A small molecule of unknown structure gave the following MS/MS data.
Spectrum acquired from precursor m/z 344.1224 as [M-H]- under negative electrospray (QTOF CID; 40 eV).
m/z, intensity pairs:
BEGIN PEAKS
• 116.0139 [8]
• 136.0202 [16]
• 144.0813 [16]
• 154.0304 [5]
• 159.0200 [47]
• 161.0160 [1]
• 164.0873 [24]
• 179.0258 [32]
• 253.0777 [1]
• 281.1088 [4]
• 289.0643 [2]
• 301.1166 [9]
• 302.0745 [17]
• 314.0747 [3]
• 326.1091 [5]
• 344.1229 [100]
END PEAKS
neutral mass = 345.1289
precursor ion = C18H16F2N3O2-
formula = C18H17F2N3O2
groups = amide; aniline nitrogen; benzene ring; pyrrolidine; aryl fluoride
name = N-(4-carbamoyl-3-fluorophenyl)-3-fluoro-4-(pyrrolidin-1-yl)benzamide
smiles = NC(=O)c1ccc(NC(=O)c2ccc(N3CCCC3)c(F)c2)cc1F
